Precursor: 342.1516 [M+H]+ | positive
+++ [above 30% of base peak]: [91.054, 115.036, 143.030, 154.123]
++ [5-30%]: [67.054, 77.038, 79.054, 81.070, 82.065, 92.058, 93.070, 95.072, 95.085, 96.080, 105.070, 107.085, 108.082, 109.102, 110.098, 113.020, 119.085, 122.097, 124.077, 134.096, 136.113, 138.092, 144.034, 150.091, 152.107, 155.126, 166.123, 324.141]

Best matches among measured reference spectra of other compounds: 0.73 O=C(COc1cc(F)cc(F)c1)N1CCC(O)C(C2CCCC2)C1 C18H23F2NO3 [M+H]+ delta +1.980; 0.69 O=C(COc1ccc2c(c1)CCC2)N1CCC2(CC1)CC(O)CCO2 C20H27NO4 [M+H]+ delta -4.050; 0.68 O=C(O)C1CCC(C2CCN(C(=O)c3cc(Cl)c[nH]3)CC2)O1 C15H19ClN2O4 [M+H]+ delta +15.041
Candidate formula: C17H21F2NO4
For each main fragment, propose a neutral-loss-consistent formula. 154.123 C9H16NO+, 143.030 C7H5F2O+, 115.036 C6H5F2+, 91.054 C7H7+, 82.065 C5H8N+
Q: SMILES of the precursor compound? O=C(COc1cc(F)cc(F)c1)N1CCC(O)(C2CCOC2)CC1
Which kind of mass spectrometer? Bruker timsTOF Pro 2
Which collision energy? 40 eV
CCS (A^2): 181.9
